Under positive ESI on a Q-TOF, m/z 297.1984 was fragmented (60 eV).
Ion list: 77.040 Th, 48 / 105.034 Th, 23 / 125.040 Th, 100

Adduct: [M+H]+
Formula: C16H25FN2O2
Smiles: CCOc1ccc(CNC(CC(C)C)C(=O)NC)cc1F
Name: (2S)-2-{[(4-ethoxy-3-fluorophenyl)methyl]amino}-N,4-dimethylpentanamide
